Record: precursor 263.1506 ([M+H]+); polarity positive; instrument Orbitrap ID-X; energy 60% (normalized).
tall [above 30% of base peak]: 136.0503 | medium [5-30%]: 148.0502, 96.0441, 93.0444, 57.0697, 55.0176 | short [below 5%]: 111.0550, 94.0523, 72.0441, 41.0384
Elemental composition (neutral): C13H18N4O2. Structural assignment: CC(C)(C)NC(=O)CCn1nc2ccccn2c1=O.
